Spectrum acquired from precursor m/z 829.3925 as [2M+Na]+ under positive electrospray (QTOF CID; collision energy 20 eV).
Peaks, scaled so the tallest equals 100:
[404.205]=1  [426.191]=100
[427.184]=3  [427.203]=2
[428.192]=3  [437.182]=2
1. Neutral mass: 403.2008
2. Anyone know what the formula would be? C23H25N5O2
3. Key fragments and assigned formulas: 426.191 C23H25N5NaO2+
